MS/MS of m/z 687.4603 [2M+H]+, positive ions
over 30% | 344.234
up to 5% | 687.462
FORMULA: C20H29N3O2
FRAGMENTS: 344.234 C20H30N3O2+
RDBE: 8
INSTRUMENT: Bruker timsTOF Pro 2
COLLISION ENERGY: 20 eV
CCS: 271.9
